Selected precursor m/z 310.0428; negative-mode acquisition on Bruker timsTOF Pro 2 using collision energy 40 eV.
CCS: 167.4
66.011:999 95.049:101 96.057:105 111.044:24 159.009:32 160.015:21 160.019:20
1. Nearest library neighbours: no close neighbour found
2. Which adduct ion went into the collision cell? [M-H]-
3. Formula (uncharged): C13H14ClN3O2S
4. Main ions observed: 96.057 C4H6N3-
5. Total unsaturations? 8
6. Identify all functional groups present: sulfone, benzene ring, aryl chloride
7. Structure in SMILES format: CCc1nnc(S(=O)(=O)C2CCc3c(Cl)cccc32)[nH]1
